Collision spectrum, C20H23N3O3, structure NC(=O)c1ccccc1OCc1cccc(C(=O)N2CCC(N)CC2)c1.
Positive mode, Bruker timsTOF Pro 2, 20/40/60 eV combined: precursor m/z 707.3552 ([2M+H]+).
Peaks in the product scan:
m/z (Th)	Relative intensity [%]
82.066	6
119.050	5
162.092	2
217.134	14
234.161	2
254.082	2
337.155	6
354.182	100
Ion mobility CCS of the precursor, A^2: 260.2
